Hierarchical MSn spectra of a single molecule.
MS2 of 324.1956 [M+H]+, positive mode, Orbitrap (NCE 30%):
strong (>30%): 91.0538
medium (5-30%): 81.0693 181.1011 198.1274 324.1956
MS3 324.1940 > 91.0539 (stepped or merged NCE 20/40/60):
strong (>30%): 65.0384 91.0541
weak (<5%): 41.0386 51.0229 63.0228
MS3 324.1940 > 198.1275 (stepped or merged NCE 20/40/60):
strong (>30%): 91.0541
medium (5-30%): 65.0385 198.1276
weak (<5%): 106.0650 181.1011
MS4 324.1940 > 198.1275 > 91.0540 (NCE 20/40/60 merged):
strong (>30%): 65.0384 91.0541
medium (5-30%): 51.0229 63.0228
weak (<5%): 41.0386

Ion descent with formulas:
C21H26NO2+ -(C14H19NO2)-> C7H7+
C21H26NO2+ -(C7H10O2)-> C14H16N+ -(C7H9N)-> C7H7+
What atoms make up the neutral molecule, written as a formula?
C21H25NO2
Structure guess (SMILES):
O=C(O)C1CCC(N(Cc2ccccc2)Cc2ccccc2)CC1
